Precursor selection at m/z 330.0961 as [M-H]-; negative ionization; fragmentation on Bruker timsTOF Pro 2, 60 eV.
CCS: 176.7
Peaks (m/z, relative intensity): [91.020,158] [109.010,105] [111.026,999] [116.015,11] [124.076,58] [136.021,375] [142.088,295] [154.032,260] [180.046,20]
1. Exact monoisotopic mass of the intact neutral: 331.1031
2. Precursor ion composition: C15H15F3NO4-
3. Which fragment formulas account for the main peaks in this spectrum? 142.088 C7H12NO2-; 124.076 C7H10NO-; 111.026 C6H4FO-
4. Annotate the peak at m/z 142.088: C7H12NO2-
5. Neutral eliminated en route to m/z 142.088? C8H3F3O2
6. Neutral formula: C15H16F3NO4
7. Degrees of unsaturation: 7
8. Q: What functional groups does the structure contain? carboxylic acid; amide; benzene ring; aryl fluoride
9. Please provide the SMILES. O=C(NC1CCC(C(=O)O)CC1)c1ccc(F)cc1OC(F)F
